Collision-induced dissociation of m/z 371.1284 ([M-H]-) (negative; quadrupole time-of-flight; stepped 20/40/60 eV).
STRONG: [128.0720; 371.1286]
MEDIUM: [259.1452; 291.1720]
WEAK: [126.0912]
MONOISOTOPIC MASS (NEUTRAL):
372.1355
List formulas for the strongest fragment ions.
128.0720 C6H10NO2-
How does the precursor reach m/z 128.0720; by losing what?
C10H13NO4S
So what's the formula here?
C16H24N2O6S
How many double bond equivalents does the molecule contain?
6
Elucidated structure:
COCC(NS(=O)(=O)N1CCC(C(=O)O)CC1)c1cccc(OC)c1
